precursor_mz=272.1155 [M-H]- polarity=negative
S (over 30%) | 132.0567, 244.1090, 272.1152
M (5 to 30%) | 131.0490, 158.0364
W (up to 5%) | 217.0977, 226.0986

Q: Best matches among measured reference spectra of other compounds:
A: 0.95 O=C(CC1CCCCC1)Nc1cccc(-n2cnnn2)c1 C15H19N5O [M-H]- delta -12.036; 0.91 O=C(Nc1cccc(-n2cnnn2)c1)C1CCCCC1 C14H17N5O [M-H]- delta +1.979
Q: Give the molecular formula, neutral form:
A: C13H15N5O2
Q: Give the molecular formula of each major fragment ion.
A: 131.0490 C9H7O-
Q: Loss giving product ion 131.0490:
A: C4H7N5O
Q: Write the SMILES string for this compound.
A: O=C(Nc1cccc(-n2cnnn2)c1)C1CCOCC1
Q: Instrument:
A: Bruker timsTOF Pro 2
Q: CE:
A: 20 eV
Q: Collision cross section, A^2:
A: 165.7
